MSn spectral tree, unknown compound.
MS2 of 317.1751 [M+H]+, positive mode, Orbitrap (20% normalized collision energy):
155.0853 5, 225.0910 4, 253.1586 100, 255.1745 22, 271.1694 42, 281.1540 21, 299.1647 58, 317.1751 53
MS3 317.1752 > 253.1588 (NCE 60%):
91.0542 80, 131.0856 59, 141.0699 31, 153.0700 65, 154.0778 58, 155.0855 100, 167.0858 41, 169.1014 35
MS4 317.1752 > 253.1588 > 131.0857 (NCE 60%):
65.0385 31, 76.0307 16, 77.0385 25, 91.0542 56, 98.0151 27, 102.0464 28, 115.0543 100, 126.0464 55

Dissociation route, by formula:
C19H25O4+ -(CH4O3)-> C18H21O+ -(C8H10O)-> C10H11+
Composition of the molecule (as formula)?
C19H24O4
Class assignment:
Organic acids and derivatives > Carboxylic acids and derivatives > Dicarboxylic acids and derivatives
SMILES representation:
C=CC1(C)C=C2C(=O)OC(=O)C3=C(CCCC3(C)C)C2(O)CC1
